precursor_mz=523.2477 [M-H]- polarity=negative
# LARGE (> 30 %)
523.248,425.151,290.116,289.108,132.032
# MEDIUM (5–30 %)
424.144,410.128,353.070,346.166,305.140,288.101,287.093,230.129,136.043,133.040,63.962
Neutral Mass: 524.2570
Candidate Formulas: C19H43ClF2N6O2S2 (+0.8 ppm), C21H39Cl2FN8O2 (-1.4 ppm), C22H37ClN10OS (-2.2 ppm), C30H32N6O3 (+2.6 ppm), C27H36N6O3S (-3.8 ppm); 151 CHNOPSFCl formulas within 5 ppm
Formula: C27H36N6O3S
Precursor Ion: C27H35N6O3S-
Fragments: 424.144 C21H22N5O3S-, 410.128 C20H20N5O3S-, 353.070 C17H13N4O3S-
Class: Benzene and substituted derivatives / Benzenesulfonamides
Smiles: Cc1cnc(Nc2ccc(OCCN3CCCC3)cc2)nc1Nc1cccc(S(=O)(=O)NC(C)(C)C)c1
Name: Fedratinib
Instrument: Orbitrap ID-X, MSn scans merged into one pseudo-MS2
Collision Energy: merged NCE 20/40/45/60
